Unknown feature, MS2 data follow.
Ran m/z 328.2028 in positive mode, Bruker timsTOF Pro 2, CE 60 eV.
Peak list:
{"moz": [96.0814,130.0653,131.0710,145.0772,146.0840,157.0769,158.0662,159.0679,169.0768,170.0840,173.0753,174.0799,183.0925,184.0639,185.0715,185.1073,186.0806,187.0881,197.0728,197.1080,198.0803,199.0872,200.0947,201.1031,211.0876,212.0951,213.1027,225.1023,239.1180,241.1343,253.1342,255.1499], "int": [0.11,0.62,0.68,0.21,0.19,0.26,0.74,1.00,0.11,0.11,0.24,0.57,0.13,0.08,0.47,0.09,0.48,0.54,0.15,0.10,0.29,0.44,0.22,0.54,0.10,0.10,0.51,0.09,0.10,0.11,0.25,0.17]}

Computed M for [M+H]+: 328.2028 - 1.0073 = 327.1955
Within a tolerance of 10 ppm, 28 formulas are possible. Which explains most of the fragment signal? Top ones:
C10H27FN7O2P +2.2 ppm, 60%
C19H25N3O2 +2.6 ppm, 78%
C14H26ClN7 +5.2 ppm, 64%
The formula C19H25N3O2 best accounts for the observed fragments, at +2.6 ppm and RDBE 9.
Assigned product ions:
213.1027 C13H13N2O+, loss of C6H13NO
201.1031 C12H13N2O+, loss of C7H13NO
199.0872 C12H11N2O+, loss of C7H15NO
187.0881 C11H11N2O+, loss of C8H15NO
186.0806 C11H10N2O+, loss of C8H16NO
185.0715 C11H9N2O+, loss of C8H17NO
174.0799 C10H10N2O+, loss of C9H16NO
159.0679 C10H9NO+, loss of C9H17N2O
130.0653 C9H8N+, loss of C10H18N2O2
Fragment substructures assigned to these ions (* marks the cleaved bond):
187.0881 *N(*)c1c(C)cnc2c(OC)cccc12
186.0806 *N(*)c1c(C)cnc2c(OC)cccc12
185.0715 *N(*)c1c(C)cnc2c(OC)cccc12
With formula C19H25N3O2, the structure that explains the spectrum is COc1cccc2c(N3CCCC(CCC(N)=O)C3)c(C)cnc12.
